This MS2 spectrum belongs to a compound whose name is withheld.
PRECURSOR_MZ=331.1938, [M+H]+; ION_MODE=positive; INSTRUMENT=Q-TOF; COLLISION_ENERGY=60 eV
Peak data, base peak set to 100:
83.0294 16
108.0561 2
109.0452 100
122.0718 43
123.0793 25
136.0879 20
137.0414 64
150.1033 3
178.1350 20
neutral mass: 330.1856
precursor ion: C18H24FN4O+
fragments: 137.0414 C8H6FO+, 122.0718 C6H8N3+, 109.0452 C7H6F+
diagnostic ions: 109.0452 = fluorobenzyl
formula: C18H23FN4O
rdbe: 9
groups: amide; benzene ring; aryl fluoride
smiles: Cc1ccc(C(=O)NCCCc2nnc3n2CCCCC3)cc1F
name: 3-fluoro-4-methyl-N-(3-{5H,6H,7H,8H,9H-[1,2,4]triazolo[4,3-a]azepin-3-yl}propyl)benzamide
